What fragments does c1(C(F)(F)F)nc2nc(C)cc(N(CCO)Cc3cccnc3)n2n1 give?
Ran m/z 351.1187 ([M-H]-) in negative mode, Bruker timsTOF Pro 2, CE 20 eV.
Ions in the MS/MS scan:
strong (>30%): 201.039
medium (5-30%): 306.084 351.118
weak (<5%): 237.090
CCS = 186.6
